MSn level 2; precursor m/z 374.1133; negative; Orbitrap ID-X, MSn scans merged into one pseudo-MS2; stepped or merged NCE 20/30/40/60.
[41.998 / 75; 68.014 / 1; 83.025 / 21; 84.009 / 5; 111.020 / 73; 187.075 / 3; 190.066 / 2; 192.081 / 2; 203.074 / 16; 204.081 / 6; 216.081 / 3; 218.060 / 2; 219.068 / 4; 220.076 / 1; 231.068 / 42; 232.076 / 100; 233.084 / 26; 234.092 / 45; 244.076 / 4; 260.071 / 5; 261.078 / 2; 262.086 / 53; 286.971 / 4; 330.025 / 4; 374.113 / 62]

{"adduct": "[M-H]-", "formula": "C21H17N3O4", "fragments": "262.086 C17H12NO2-, 234.092 C16H12NO-, 232.076 C16H10NO-, 111.020 C4H3N2O2-, 41.998 CNO-", "diagnostic_ions": "41.998 = cyanate", "class": "Indoles and derivatives / Pyridoindoles", "name": "Nortadalafil", "smiles": "O=C1NCC(=O)N2C1Cc1c([nH]c3ccccc13)C2c1ccc2c(c1)OCO2"}
